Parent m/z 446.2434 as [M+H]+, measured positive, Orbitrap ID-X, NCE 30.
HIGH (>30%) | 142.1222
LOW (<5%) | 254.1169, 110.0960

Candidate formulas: C19H41ClFN3OS2 (-0.5 ppm), C27H31N3O3 (-0.9 ppm), C16H33F2N5O7 (+3.0 ppm), C25H30F3N3O (+4.6 ppm); 52 CHNOPSFCl formulas within 5 ppm. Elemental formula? C27H31N3O3. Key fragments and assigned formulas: 142.1222 C8H16NO+. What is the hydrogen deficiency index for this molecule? 14. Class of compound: Isoquinolones and derivatives. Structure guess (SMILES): COCCN1C(=O)c2ccccc2C(C(=O)NCCc2c[nH]c3ccccc23)C12CCCC2.
